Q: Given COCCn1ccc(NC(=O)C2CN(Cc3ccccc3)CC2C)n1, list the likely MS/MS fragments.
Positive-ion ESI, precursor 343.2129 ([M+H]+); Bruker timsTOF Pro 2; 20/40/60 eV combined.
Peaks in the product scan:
83.050 21 C5H7O+
91.055 550 C7H7+
110.072 24 C5H8N3+
142.098 116 C6H12N3O+
174.128 21 C12H16N+
202.124 355 C13H16NO+
206.130 22 C11H16N3O+
232.145 52
236.140 25 C12H18N3O2+
325.203 45 C19H25N4O+
343.214 999 C19H27N4O2+
CCS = 186.3
